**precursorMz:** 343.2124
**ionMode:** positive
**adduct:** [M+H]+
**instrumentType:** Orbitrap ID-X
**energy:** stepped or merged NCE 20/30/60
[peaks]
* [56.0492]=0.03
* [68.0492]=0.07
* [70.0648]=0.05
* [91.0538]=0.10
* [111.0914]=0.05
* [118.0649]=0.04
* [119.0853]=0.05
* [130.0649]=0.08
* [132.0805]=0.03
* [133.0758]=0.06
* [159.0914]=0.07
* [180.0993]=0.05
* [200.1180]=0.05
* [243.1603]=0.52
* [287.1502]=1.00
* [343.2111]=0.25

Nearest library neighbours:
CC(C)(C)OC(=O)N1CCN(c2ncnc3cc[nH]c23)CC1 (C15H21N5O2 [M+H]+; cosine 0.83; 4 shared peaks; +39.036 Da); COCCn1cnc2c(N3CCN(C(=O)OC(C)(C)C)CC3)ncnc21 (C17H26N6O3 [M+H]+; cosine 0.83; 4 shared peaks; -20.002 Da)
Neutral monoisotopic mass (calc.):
342.2056
Which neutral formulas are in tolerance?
C9H24F2N10O2 (-0.2 ppm), C19H26N4O2 (-1.3 ppm), C18H30O6 (+2.6 ppm), C13H32Cl2N6 (-4.2 ppm), C12H31FN6S2 (+4.6 ppm); 18 CHNOPSFCl formulas within 5 ppm
So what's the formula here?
C19H26N4O2
Fragment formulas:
287.1502 C15H19N4O2+; 243.1603 C14H19N4+; 200.1180 C12H14N3+; 159.0914 C10H11N2+; 133.0758 C8H9N2+; 111.0914 C6H11N2+; 70.0648 C4H8N+; 68.0492 C4H6N+
Mass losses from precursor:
C4H8 (butene) to 287.1502, C5H8O2 (a Boc group, as isobutene + CO2) to 243.1603
Canonical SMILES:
Cc1cc(N2CCN(C(=O)OC(C)(C)C)CC2)n(-c2ccccc2)n1
